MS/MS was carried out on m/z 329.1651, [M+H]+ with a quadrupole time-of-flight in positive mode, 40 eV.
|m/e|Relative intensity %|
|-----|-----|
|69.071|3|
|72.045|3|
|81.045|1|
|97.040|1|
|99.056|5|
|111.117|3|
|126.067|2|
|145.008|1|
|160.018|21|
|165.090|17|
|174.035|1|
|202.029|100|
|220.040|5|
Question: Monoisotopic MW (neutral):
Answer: 328.1569
Question: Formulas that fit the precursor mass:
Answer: C14H22ClFN6 (-0.1 ppm), C14H24N4O3S (+2.8 ppm), C12H26F2N4S2 (+3.4 ppm), C13H28O7S (+6.9 ppm); 41 CHNOPSFCl formulas within 10 ppm
Question: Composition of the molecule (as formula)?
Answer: C14H24N4O3S
Question: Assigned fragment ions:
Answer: 72.045 C3H6NO+, 69.071 C5H9+
Question: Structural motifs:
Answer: amide; sulfonamide; pyrazole
Question: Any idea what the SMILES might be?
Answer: CC(C1CCCCC1)N(C)C(=O)Cn1cc(S(N)(=O)=O)cn1
